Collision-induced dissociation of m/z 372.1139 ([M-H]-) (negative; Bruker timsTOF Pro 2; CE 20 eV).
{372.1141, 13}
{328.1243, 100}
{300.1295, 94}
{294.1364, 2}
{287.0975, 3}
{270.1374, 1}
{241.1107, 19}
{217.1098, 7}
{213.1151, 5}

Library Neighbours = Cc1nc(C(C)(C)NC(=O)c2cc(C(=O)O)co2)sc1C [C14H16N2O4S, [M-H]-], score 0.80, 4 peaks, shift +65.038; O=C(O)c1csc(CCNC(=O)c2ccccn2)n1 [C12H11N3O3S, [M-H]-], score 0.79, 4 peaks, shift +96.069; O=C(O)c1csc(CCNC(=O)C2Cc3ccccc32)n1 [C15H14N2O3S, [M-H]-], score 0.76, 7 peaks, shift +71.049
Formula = C17H19N5O3S
Precursor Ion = C17H18N5O3S-
Smiles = Cc1cc(C(=O)NCCc2nc(C(=O)O)cs2)c2cnn(C(C)C)c2n1
